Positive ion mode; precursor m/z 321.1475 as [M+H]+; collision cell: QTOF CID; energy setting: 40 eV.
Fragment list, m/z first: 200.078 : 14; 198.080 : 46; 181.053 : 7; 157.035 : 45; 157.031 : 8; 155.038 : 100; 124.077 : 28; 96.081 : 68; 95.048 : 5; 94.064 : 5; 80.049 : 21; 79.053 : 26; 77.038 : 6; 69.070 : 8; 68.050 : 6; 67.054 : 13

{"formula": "C16H21ClN4O", "rdbe": "8", "smiles": "O=C(C1CC2CNCC21)N1CCN(c2ncccc2Cl)CC1"}
